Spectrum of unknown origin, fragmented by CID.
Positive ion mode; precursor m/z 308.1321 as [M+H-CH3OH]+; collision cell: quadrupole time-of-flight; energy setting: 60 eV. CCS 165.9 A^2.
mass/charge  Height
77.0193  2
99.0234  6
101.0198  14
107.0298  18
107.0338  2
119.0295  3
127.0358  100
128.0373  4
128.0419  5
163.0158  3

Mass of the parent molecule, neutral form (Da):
339.1507
Looking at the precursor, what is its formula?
C14H16F2N5O+
Interpreted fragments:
127.0358 C7H5F2+
Q: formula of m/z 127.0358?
C7H5F2+
Product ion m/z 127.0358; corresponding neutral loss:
C7H11N5O
Best-fit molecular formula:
C15H19F2N5O2
DBE:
8
Detected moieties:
alcohol; methoxy; aniline nitrogen; benzene ring; piperidine; aryl fluoride
Inferred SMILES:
COC1(CO)CCN(c2nnnn2Cc2cc(F)ccc2F)CC1
Identity:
(1-{1-[(2,5-difluorophenyl)methyl]-1H-1,2,3,4-tetrazol-5-yl}-4-methoxypiperidin-4-yl)methanol
